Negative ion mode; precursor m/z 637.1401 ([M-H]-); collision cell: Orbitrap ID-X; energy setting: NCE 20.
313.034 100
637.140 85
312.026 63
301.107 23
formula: C28H30O17
fragments: 313.034 C16H9O7-, 312.026 C16H8O7-
groups: phenol; alcohol; glycoside; benzene ring
smiles: O=c1c(OC2OC(CO)C(O)C(O)C2OC2OC(CO)C(O)C(O)C2O)c(-c2ccc(O)cc2)oc2cc3c(c(O)c12)OCO3
